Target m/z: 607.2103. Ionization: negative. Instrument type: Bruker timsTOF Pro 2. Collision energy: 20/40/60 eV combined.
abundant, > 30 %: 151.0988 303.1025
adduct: [2M-H]-
neutral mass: 304.1091
formula: C15H17ClN4O
precursor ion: C30H33Cl2N8O2-
fragments: 303.1025 C15H16ClN4O-; 151.0988 C7H11N4-
smiles: O=C(Cc1ccc(Cl)cc1)N1CCC(c2nnc[nH]2)CC1
